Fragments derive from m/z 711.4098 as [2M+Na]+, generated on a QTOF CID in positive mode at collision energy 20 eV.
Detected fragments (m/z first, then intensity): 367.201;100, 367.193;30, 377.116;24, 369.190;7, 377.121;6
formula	C20H28N2O3
